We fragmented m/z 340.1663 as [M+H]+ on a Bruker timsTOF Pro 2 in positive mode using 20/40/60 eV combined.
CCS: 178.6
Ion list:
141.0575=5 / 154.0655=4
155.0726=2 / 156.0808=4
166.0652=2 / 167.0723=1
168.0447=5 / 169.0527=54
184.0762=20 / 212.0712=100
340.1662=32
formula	C19H21N3O3
smiles	COc1ccc(C(=O)N2CC(C)C(C(N)=O)C2)cc1-c1ccccn1
